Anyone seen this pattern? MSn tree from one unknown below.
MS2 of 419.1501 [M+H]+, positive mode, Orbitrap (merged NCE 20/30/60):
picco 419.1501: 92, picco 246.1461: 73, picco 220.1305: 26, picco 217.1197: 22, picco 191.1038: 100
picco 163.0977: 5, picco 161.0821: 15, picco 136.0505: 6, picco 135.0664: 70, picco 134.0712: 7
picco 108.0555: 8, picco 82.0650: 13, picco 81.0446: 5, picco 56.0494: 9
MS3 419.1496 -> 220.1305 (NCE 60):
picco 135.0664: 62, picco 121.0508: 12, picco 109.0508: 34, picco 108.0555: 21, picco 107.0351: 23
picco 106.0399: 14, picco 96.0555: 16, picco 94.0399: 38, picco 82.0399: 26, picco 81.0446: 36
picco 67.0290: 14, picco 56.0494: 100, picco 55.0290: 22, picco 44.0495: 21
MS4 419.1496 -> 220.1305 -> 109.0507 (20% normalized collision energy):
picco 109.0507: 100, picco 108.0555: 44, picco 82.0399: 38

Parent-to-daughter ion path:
C18H21ClFN8O+ -(C9H7ClFNO)-> C9H14N7+
Formula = C18H20ClFN8O
Smiles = c1cc(F)c(Cl)cc1NC(=O)CN1CCN(c2ncnc3c2nnn3CC)CC1
